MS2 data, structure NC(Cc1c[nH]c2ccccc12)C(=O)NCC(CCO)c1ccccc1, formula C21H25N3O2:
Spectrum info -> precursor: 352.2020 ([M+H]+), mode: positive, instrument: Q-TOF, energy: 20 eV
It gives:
W (up to 5%):
206.1180 [C12H16NO2+],203.1185 [C12H15N2O+]
M (5 to 30%):
352.2020 [C21H26N3O2+],307.1809 [C20H23N2O+],221.1289 [C12H17N2O2+],192.1021 [C11H14NO2+],170.0604 [C11H8NO+],166.1233 [C10H16NO+],159.0924 [C10H11N2+],148.1127 [C10H14N+],132.0814 [C9H10N+],131.0859 [C10H11+],130.0657 [C9H8N+]
S (over 30%):
335.1760 [C21H23N2O2+],144.0813 [C10H10N+]
Ion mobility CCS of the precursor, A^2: 187.4
